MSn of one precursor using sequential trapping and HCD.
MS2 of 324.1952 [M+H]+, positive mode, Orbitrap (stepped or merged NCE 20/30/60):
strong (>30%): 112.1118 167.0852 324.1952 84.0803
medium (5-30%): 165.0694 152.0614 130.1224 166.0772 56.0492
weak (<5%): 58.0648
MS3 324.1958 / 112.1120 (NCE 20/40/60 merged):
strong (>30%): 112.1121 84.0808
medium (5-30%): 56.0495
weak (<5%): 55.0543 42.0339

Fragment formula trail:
C21H26NO2+, minus C14H12O2 gives C7H14N+
1. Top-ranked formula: C21H25NO2
2. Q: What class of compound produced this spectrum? Benzenoids > Benzene and substituted derivatives > Diphenylmethanes
3. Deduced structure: CCN1CCCC(OC(=O)C(c2ccccc2)c2ccccc2)C1
4. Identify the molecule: piperidolate
